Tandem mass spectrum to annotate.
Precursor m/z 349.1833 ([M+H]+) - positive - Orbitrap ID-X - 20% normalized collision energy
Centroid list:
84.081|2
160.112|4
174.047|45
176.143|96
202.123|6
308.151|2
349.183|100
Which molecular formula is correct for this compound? C18H22F2N4O. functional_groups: urea; benzene ring; piperidine; pyrazole. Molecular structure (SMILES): Cc1ccccc1C1CCN(C(=O)Nc2ccn(CC(F)F)n2)CC1.
